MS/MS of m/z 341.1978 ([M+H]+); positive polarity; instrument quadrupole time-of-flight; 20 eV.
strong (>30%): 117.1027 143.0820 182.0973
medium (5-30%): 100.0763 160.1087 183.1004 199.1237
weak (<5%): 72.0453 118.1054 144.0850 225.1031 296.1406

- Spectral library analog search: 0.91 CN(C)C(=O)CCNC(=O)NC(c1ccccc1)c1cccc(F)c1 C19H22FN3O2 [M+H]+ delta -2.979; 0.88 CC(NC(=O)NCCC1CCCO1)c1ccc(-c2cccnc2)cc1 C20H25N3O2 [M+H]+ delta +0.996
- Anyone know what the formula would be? C19H24N4O2
- Determine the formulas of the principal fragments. 182.0973 C13H12N+, 143.0820 C6H11N2O2+, 117.1027 C5H13N2O+
- What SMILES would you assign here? CN(C)C(=O)CCNC(=O)NC(C)c1ccc(-c2cccnc2)cc1
